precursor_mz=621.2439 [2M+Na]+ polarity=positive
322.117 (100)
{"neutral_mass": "299.1270", "formula": "C16H17N3O3", "precursor_ion": "C32H34N6NaO6+", "instrument": "Bruker timsTOF Pro 2", "collision_energy": "40 eV", "ccs": "249.0"}
